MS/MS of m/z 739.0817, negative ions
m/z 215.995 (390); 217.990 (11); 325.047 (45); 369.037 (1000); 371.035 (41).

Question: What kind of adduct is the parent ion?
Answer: [2M-H]-
Question: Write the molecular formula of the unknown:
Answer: C18H14N2O3S2
Question: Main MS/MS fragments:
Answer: 369.037 C18H13N2O3S2-; 215.995 C11H6NS2-
Question: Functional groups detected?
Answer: carboxylic acid; amide; benzene ring; piperidine; pyrrolidine; thiophene; thiazole
Question: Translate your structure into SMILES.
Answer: c12ccccc1sc(-c1ccc(C(=O)N3CC4C(C3)C4C(=O)O)s1)n2
Question: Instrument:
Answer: Bruker timsTOF Pro 2
Question: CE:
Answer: 20/40/60 eV combined
Question: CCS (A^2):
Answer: 257.6
